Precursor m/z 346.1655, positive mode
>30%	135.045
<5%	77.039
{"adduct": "[M+H]+", "neutral_mass": "345.1576", "formula": "C19H23NO5", "diagnostic_ions": "135.045 = methylenedioxybenzyl or methoxybenzoyl; 77.039 = phenyl", "smiles": "O=C(O)C1CC(C(=O)N(Cc2ccc3c(c2)OCO3)C2CCCC2)C1", "instrument": "Bruker timsTOF Pro 2", "collision_energy": "40 eV", "ccs": "183.6"}
